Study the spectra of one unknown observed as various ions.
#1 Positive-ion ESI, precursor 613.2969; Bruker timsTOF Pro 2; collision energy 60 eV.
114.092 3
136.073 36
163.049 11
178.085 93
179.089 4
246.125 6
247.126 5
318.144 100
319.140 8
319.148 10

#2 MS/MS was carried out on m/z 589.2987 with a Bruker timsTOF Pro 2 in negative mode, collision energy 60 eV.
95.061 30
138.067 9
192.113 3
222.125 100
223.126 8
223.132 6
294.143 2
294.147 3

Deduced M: 295.1538 from 613.2969 as [2M+Na]+, 295.1530 from 589.2987 as [2M-H]-.
{"formula": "C14H21N3O4", "fragments": "from the [2M+Na]+ precursor, 318.144 C14H21N3NaO4+; 178.085 C8H13NNaO2+; 163.049 C8H7N2O2+; 136.073 C6H11NNaO+; 114.092 C6H12NO+", "smiles": "O=C(c1cnn(CC)c1)N(CCC(=O)O)CC1CCCO1"}
